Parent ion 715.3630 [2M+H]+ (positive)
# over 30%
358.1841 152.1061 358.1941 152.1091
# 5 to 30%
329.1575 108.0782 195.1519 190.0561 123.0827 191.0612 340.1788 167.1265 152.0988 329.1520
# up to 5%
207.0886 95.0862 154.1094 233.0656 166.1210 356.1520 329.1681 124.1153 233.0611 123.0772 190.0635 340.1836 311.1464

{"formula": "C16H22F3N5O", "precursor_ion": "C32H45F6N10O2+", "fragments": "95.0862 C7H11+", "rdbe": "7", "smiles": "O=C(NCCNc1nccc(C(F)(F)F)n1)C1CC1C1CCNCC1", "instrument": "Bruker timsTOF Pro 2", "collision_energy": "60 eV", "ccs": "244.4"}
